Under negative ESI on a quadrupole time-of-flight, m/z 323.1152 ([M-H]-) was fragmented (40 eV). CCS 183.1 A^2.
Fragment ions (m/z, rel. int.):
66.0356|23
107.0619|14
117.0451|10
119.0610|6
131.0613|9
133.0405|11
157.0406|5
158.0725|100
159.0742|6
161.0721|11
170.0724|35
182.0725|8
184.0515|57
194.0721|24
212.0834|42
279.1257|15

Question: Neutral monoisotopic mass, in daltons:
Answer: 324.1222
Question: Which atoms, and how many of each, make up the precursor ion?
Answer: C17H15N4O3-
Question: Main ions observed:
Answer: 212.0834 C12H10N3O-; 194.0721 C12H8N3-; 184.0515 C10H6N3O-; 170.0724 C10H8N3-; 158.0725 C9H8N3-
Question: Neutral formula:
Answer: C17H16N4O3
Question: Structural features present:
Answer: carboxylic acid; amide; benzene ring; pyrazole
Question: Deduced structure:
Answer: n1c(C(=O)O)ccn1-c1cccc(NC(=O)CCn2cccc2)c1
